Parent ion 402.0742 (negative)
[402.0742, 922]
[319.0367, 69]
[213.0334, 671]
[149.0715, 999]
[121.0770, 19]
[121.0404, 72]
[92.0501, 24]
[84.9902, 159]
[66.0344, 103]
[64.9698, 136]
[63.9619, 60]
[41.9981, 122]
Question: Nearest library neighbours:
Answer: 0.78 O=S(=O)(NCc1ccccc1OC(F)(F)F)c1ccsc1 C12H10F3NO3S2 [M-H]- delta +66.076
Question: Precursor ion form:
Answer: [M-H]-
Question: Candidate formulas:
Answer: C16H16F3N3O4S (+0.3 ppm), C13H18ClN7O4S (-3.7 ppm), C13H24Cl2N3O5P (-3.9 ppm), C16H19FNO8P (-4.4 ppm); 102 CHNOPSFCl formulas within 5 ppm
Question: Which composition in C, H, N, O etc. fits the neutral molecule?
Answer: C16H16F3N3O4S
Question: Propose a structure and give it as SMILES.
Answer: O=C1NCCCn2cc(S(=O)(=O)NCc3ccc(OC(F)(F)F)cc3)cc21
Question: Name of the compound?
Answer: 1-OXO-N-{[4-(TRIFLUOROMETHOXY)PHENYL]METHYL}-1H,2H,3H,4H,5H-PYRROLO[1,2-A][1,4]DIAZEPINE-8-SULFONAMIDE
Question: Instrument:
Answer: Orbitrap ID-X
Question: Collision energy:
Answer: NCE 20/45/60 merged
